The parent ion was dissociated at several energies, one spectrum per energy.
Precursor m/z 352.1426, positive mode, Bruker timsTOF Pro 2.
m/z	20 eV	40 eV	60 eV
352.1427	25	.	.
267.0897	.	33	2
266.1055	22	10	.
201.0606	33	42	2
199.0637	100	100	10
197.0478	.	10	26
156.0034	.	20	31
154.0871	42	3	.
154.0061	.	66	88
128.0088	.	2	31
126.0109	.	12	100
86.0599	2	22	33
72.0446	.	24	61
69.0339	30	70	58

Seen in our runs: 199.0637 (C9H12ClN2O+) tops the low-energy scan, 126.0109 (C6H5ClN+) tops the high-energy scan.
{"adduct": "[M+H]+", "formula": "C17H22ClN3O3", "smiles": "CN(C)C(=O)c1cc(NC(=O)CCCNC(=O)C2CC2)ccc1Cl"}
